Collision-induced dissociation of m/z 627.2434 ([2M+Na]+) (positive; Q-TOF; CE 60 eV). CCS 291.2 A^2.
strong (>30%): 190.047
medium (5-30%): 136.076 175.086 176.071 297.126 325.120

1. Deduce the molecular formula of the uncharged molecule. C16H18N2O4
2. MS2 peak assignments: 176.071 C10H10NO2+, 175.086 C10H11N2O+, 136.076 C8H10NO+
3. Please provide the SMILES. CC(C)c1[nH]ccc1C(=O)N1CCc2occc2C1C(=O)O
